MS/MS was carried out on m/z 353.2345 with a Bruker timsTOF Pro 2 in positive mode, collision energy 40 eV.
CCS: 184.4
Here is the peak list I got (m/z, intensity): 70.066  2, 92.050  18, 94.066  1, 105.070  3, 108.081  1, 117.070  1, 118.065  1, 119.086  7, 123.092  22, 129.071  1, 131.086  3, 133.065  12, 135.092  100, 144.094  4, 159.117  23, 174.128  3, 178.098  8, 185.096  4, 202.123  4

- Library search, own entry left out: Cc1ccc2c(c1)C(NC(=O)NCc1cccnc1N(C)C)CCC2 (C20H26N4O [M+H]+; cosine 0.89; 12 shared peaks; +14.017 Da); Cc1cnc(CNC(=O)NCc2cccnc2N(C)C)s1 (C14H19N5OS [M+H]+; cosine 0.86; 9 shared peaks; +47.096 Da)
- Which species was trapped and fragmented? [M+H]+
- State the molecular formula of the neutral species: C21H28N4O
- Ion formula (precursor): C21H29N4O+
- How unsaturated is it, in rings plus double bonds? 10
- Canonical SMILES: O=C(NCc1cccnc1N(C)C)N1CCCC1c1c(C)cccc1C
